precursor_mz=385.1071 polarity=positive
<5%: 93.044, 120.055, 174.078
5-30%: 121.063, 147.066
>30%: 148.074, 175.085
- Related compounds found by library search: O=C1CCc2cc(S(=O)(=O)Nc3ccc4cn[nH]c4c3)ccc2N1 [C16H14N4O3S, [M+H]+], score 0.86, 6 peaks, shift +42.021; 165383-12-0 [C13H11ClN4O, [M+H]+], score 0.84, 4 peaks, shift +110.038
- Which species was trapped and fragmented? [M+H]+
- Exact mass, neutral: 384.1005
- Predicted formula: C17H16N6O3S
- For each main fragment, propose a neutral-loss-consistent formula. 175.085 C8H9N5+; 147.066 C7H7N4+
- Canonical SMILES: Cn1cnnc1-c1cncc(NS(=O)(=O)c2ccc3c(c2)CCC(=O)N3)c1
- Which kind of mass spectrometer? Orbitrap ID-X
- Collision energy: 60% (normalized)
